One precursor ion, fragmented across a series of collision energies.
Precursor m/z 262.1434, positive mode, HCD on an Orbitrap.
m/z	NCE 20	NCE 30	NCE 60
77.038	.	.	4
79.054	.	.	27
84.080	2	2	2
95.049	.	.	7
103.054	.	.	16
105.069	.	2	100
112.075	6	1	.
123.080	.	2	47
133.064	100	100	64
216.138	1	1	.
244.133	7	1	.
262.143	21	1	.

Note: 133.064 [C9H9O+] is the top peak at low CE, replaced by 105.069 [C8H9+] once the energy is high.
{"adduct": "[M+H]+", "fragments": "133.064 C9H9O+; 105.069 C8H9+; 103.054 C8H7+; 79.054 C6H7+", "formula": "C15H19NO3", "smiles": "c1(C)cc(C)cc(C(=O)N2CCCC(C(=O)O)C2)c1"}
